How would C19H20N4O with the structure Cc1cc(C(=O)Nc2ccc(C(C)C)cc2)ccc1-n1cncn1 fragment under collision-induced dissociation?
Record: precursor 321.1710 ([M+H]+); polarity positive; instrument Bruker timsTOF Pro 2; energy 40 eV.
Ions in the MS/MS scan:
strong (>30%): 120.081 159.056 159.080 186.067 321.172
medium (5-30%): 104.050 118.042 131.061 132.068 133.076 134.097 158.072 161.070 226.124 279.129
weak (<5%): 305.140
CCS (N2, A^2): 197.7
